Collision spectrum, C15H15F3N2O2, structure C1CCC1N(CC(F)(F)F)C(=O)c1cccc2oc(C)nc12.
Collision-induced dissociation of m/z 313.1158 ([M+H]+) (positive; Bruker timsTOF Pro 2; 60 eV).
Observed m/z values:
abundant | 132.0449, 91.0181, 106.0291
less abundant | 160.0400, 104.0498, 78.0337, 77.0384
low abundance | 63.0230, 117.0215
Ion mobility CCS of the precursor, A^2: 164.9
